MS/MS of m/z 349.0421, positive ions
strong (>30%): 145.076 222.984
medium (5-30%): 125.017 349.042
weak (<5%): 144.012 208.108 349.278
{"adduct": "[M+H]+", "candidate_formulas": "C14H12N4O3S2 (-0.7 ppm), C11H16ClF3N2OS2 (+1.0 ppm), C14H7ClF2N6O (+3.0 ppm); 67 CHNOPSFCl formulas within 5 ppm", "formula": "C14H12N4O3S2", "smiles": "c1c(S(=O)(=O)NC(=O)c2cnc(C)s2)cnn1-c1ccccc1", "instrument": "Orbitrap ID-X", "collision_energy": "NCE 20"}
